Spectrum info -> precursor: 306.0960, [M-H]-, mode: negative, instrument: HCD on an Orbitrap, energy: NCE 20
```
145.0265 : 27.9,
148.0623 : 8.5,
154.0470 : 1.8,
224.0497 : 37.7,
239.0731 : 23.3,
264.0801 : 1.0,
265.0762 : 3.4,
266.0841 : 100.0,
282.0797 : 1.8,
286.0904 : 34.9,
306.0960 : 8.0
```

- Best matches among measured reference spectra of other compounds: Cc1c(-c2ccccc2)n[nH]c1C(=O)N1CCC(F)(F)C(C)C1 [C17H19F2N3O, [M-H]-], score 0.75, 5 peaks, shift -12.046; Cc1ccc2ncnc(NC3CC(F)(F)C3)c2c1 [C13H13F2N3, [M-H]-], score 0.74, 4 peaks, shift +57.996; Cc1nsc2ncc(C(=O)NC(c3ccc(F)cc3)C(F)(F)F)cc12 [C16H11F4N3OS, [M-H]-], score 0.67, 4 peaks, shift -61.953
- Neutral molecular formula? C14H12F3N5
- What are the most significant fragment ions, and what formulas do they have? 286.0904 C14H10F2N5-; 266.0841 C14H9FN5-; 145.0265 C7H4F3-
- Give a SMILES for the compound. Fc1c(F)ccc(CCNc2ncnc3c2cnn3C)c1F
- Compound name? 1-methyl-N-[2-(2,3,4-trifluorophenyl)ethyl]-1H-pyrazolo[3,4-d]pyrimidin-4-amine
